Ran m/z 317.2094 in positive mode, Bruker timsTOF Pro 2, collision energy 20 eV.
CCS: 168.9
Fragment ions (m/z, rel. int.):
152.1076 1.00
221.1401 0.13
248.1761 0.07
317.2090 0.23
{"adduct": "[M+H]+", "formula": "C16H24N6O", "smiles": "Cc1cc(C)n(CC2CCCCN2C(=O)CCn2ccnn2)n1"}
